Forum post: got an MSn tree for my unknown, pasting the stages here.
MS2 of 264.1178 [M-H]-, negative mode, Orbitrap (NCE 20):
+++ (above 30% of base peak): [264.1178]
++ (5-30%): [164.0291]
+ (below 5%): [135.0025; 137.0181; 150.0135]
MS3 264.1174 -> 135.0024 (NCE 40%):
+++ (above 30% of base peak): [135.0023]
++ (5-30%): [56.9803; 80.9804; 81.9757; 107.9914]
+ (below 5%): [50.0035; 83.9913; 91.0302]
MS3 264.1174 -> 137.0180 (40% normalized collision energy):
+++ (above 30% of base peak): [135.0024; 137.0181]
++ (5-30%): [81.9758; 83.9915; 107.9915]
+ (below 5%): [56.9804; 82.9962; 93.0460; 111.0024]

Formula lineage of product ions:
C13H18N3OS- -(C7H15NO)-> C6H3N2S-
C13H18N3OS- -(C7H13NO)-> C6H5N2S-
formula	C13H19N3OS
smiles	CC(C)(C)CC(O)CNc1ncnc2ccsc12
